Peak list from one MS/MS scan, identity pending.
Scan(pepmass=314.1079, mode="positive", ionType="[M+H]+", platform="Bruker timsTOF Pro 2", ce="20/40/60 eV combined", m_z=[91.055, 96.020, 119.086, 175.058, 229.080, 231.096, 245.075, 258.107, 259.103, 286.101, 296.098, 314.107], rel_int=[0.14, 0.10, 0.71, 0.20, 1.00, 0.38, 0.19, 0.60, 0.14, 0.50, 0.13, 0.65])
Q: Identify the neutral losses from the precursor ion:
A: H2O (water) to 296.098
Q: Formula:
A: C15H15N5OS
Q: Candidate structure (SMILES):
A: c1(Cc2ccc(C)c(C)c2)cnc(NC(=O)c2c[nH]nn2)s1
